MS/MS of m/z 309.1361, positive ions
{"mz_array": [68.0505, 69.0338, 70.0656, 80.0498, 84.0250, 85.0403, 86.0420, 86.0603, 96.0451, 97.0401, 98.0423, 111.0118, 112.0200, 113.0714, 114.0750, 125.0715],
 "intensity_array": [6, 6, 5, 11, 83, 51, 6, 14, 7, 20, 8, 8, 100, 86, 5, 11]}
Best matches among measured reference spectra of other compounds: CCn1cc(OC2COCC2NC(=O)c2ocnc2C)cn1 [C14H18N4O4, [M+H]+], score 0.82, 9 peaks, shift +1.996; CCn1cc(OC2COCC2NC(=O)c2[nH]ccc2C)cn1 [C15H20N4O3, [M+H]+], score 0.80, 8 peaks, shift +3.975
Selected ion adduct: [M+H]+
Formula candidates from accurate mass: C16H21ClN2O2 (-1.1 ppm), C14H17FN4O3 (+1.2 ppm), C9H21ClN8S (-3.3 ppm); 36 CHNOPSFCl formulas within 10 ppm
Give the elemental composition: C14H17FN4O3
Top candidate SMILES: C(C)n1cc(OC2COCC2NC(=O)c2cc(F)c[nH]2)cn1
Identify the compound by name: N-[(3S,4S)-4-[(1-ethyl-1H-pyrazol-4-yl)oxy]oxolan-3-yl]-4-fluoro-1H-pyrrole-2-carboxamide
Which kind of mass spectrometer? Bruker timsTOF Pro 2
CE: 60 eV
CCS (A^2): 170.7
